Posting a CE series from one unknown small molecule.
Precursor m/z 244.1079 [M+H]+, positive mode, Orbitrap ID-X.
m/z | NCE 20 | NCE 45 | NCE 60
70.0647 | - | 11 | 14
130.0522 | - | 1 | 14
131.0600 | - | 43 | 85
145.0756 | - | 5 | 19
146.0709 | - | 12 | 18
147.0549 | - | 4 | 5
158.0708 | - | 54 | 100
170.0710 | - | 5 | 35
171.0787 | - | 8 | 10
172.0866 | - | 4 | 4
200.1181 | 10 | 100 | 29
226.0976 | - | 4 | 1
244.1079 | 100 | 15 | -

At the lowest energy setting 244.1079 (C13H14N3O2+) is the base peak; at the highest, 158.0708 (C9H8N3+) is.
FRAGMENTS	200.1181 C12H14N3+; 170.0710 C10H8N3+; 158.0708 C9H8N3+; 146.0709 C8H8N3+; 131.0600 C8H7N2+; 130.0522 C8H6N2+; 70.0647 C4H8N+
FORMULA	C13H13N3O2
SMILES	O=C(O)C1CCCN1c1ncnc2ccccc12
